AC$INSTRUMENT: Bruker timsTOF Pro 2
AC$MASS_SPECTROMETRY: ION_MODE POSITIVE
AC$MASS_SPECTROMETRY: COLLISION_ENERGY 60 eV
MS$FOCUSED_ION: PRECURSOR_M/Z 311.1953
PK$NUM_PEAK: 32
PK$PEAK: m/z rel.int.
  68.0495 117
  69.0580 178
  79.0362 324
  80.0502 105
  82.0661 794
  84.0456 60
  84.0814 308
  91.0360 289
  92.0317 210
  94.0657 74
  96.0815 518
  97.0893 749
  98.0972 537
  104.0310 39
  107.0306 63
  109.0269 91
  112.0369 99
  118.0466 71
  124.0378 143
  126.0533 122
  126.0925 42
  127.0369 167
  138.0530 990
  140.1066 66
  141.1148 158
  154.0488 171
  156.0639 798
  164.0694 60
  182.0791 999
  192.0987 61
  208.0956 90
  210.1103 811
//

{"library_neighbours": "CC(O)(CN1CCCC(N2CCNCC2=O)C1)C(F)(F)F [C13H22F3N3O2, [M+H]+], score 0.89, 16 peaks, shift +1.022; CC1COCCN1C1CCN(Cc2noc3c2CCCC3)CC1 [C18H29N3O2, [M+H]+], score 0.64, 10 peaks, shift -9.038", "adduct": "[M+H]+", "candidate_formulas": "C16H29ClF2O (+1.7 ppm), C14H25F3N2O2 (+3.9 ppm), C13H27FN2O5 (-7.7 ppm); 21 CHNOPSFCl formulas within 10 ppm", "formula": "C14H25F3N2O2", "groups": "alcohol, tertiary amine, piperidine, morpholine, trifluoromethyl", "smiles": "CC1COCCN1C1CCN(CC(C)(O)C(F)(F)F)CC1"}
